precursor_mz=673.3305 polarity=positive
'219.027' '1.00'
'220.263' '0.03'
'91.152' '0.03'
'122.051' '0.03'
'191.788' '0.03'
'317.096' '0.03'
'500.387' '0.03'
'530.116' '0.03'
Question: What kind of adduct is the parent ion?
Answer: [2M+Na]+
Question: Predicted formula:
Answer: C17H27NO3S
Question: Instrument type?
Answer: Bruker timsTOF Pro 2
Question: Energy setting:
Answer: 60 eV
Question: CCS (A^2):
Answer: 250.7
